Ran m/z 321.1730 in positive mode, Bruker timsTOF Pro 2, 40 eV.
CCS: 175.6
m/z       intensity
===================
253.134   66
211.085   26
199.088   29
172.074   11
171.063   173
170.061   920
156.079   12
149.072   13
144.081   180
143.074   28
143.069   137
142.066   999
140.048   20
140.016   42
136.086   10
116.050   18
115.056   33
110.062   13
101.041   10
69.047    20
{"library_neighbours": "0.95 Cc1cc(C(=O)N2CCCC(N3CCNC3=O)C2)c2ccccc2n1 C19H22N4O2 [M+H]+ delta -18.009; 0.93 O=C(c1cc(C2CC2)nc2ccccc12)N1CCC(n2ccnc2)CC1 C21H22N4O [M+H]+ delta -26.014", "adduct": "[M+H]+", "formula": "C19H20N4O", "groups": "amide; benzene ring; pyridine; piperidine; imidazole", "smiles": "Cc1cc(C(=O)N2CCC(n3ccnc3)CC2)c2ccccc2n1"}
